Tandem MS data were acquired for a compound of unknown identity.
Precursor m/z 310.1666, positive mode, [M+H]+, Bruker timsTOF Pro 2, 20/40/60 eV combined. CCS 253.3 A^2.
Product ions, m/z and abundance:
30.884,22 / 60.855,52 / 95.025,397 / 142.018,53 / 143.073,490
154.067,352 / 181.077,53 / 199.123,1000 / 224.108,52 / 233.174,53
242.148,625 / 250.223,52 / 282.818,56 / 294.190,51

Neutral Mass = 309.1590
Precursor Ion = C17H20N5O+
Fragments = 199.123 C13H15N2+, 181.077 C12H9N2+, 154.067 C11H8N+, 95.025 C4H3N2O+
Formula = C17H19N5O
Rdbe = 11
Groups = amide; benzene ring; imidazole; pyrazole
Smiles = Cc1cc(C)n(-c2ccc(C(C)NC(=O)c3cnc[nH]3)cc2)n1
Name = N-{1-[4-(3,5-dimethyl-1H-pyrazol-1-yl)phenyl]ethyl}-1H-imidazole-5-carboxamide
